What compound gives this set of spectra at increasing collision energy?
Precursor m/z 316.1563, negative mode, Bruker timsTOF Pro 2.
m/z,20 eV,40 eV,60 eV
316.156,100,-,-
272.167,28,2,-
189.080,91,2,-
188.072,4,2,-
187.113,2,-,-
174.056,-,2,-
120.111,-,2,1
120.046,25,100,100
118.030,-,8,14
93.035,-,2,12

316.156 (C18H22NO4-) rules the low-energy spectrum, and 120.046 (C7H6NO-) rules the high-energy one.
Question: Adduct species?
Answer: [M-H]-
Question: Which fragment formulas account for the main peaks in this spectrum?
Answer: 272.167 C17H22NO2-; 189.080 C11H11NO2-; 120.046 C7H6NO-; 118.030 C7H4NO-; 93.035 C6H5O-
Question: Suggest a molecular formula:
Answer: C18H23NO4
Question: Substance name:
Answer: 1-({[4-(cyclohexyloxy)phenyl]methyl}carbamoyl)cyclopropane-1-carboxylic acid
Question: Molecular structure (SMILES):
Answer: O=C(O)C1(C(=O)NCc2ccc(OC3CCCCC3)cc2)CC1
